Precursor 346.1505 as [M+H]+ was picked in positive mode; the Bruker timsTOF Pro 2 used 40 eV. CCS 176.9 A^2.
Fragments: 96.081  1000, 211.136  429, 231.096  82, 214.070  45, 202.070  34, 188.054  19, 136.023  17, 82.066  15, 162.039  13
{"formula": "C17H20FN5S", "smiles": "FCCn1ncnc1CN1CCCCC1c1nc2ccccc2s1", "name": "2-(1-{[1-(2-fluoroethyl)-1H-1,2,4-triazol-5-yl]methyl}piperidin-2-yl)-1,3-benzothiazole"}
